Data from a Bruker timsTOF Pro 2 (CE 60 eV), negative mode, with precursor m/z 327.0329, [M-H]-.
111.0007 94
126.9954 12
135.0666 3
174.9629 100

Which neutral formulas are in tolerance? C12H13ClN4O3S (+1.5 ppm), C10H4N10O4 (-4.6 ppm), C13H3F3N8 (-9.5 ppm); 109 CHNOPSFCl formulas within 10 ppm. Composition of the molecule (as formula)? C12H13ClN4O3S. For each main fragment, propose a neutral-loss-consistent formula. 174.9629 C6H4ClO2S-, 111.0007 C6H4Cl-. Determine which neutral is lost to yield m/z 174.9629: C6H8N4O. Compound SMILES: CCn1cc(NS(=O)(=O)c2cccc(Cl)c2)c(C(N)=O)n1.
